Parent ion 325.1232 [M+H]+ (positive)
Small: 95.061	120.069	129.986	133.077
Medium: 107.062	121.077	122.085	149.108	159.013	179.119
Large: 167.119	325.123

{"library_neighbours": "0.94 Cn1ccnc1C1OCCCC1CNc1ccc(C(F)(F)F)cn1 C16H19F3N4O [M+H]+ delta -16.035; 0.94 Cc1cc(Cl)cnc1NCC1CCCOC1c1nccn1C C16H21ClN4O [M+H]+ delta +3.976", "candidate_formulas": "C15H18ClFN4O (+1.9 ppm), C15H21ClN4S (-5.0 ppm), C14H19F3O5 (-7.8 ppm), C10H20F4N2O3S (+8.8 ppm); 57 CHNOPSFCl formulas within 10 ppm", "formula": "C15H18ClFN4O", "rdbe": "8", "smiles": "Cn1ccnc1C1OCCCC1CNc1ncc(Cl)cc1F", "instrument": "Bruker timsTOF Pro 2", "collision_energy": "stepped 20/40/60 eV", "ccs": "170.3"}
